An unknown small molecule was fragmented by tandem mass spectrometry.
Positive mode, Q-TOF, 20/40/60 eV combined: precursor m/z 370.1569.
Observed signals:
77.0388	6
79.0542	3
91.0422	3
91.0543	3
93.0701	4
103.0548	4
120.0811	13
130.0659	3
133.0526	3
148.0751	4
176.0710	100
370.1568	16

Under [M+H-CH3OH]+, neutral M equals 370.1569 + 31.0189 = 401.1758 Da.
Formula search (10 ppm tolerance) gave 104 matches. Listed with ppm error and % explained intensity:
C23H28ClNO3 +0.2 ppm, 100%
C21H24FN3O4 +1.9 ppm, 100%
C13H23N9O6 -3.2 ppm, 100%
Fragments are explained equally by C21H24FN3O4 and C13H23N9O6; identified formula C21H24FN3O4 (+1.9 ppm, RDBE 11).
Can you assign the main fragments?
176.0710 C10H10NO2+, loss of C10H11FN2O
148.0751 C9H10NO+, loss of C11H11FN2O2
120.0811 C8H10N+, loss of C12H11FN2O3
91.0422 C6H5N+, loss of C14H16FN2O3
77.0388 C6H5+, loss of C14H16FN3O3; phenyl
Fragments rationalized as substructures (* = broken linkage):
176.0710 *C(=O)c1[nH]c(C)c(C(*)=O)c1CCC
120.0811 *c1[nH]c(C)c(*)c1CCC
Confirmed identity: methyl 5-{[4-fluoro-3-(2-oxopyrrolidin-1-yl)phenyl]carbamoyl}-2-methyl-4-propyl-1H-pyrrole-3-carboxylate, C21H24FN3O4, C1CC(=O)N(c2cc(NC(=O)c3[nH]c(C)c(C(=O)OC)c3CCC)ccc2F)C1
